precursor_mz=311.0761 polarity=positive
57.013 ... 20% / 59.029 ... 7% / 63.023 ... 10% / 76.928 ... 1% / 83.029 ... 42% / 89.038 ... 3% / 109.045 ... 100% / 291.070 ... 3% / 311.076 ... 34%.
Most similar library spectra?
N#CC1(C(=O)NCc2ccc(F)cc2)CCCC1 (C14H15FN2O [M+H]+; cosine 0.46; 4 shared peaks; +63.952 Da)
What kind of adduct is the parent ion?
[M+H]+
Formula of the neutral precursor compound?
C16H11FN4S
Annotated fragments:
109.045 C7H6F+, 89.038 C7H5+
Structure, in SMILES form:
Fc1ccc(CSc2nnc3c(n2)[nH]c2ccccc23)cc1
MS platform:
Orbitrap ID-X, MSn scans merged into one pseudo-MS2
CE:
stepped or merged NCE 20/30/40/60
